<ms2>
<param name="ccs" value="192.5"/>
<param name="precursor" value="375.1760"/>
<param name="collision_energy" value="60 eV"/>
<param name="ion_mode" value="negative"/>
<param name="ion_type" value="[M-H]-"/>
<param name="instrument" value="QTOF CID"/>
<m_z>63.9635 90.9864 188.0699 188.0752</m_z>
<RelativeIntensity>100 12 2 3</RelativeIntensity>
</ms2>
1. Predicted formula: C20H28N2O3S
2. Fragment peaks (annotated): 90.9864 C2H3O2S-, 63.9635 O2S-
3. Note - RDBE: 8
4. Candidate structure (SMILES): O=C(NC1CCc2ccccc2CC1)N1CCC2(CCC2)S(=O)(=O)CC1
